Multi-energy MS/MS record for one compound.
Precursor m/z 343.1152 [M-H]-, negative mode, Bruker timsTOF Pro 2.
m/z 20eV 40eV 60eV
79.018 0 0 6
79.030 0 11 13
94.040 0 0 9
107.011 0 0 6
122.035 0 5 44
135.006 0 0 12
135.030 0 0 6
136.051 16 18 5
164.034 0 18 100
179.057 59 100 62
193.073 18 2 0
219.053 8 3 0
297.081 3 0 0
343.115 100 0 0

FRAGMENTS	193.073 C8H9N4O2-; 179.057 C7H7N4O2-; 79.030 C4H3N2-
FORMULA	C15H16N6O4
SMILES	COc1cccc(NC(=O)Cn2cnc3c2c(=O)n(C)c(=O)n3C)n1
NAME	2-(1,3-dimethyl-2,6-dioxo-2,3,6,7-tetrahydro-1H-purin-7-yl)-N-(6-methoxypyridin-2-yl)acetamide
